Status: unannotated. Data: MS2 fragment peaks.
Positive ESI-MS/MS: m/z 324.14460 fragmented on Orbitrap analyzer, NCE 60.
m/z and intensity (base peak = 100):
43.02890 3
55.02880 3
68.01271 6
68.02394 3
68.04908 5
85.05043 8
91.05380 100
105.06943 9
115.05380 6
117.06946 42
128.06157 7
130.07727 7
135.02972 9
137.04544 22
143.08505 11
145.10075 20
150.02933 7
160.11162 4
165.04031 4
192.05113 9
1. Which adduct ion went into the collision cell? [M+H]+
2. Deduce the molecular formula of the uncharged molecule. C17H17N5O2
3. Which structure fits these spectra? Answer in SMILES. c1c(C(=O)N2CCC(Cc3ccccc3)C2)nc2nc[nH]n2c1=O
